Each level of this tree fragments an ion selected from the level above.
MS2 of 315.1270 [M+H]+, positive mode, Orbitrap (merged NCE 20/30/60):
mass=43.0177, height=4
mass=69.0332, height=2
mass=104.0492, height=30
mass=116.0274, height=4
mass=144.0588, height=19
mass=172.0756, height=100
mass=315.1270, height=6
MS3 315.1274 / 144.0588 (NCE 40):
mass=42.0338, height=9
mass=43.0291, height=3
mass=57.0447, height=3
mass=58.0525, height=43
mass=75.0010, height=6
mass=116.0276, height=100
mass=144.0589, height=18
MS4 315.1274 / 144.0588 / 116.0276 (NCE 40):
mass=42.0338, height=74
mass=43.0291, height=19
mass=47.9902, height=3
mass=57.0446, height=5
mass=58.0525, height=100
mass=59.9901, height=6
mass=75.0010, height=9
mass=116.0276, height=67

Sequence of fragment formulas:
C16H19N4OS+, minus C11H9NO gives C5H10N3S+, minus C2H4 gives C3H6N3S+
Q: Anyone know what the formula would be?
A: C16H18N4OS
Q: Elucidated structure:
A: CCn1c(C)nnc1SCc1nc(-c2ccccc2)oc1C
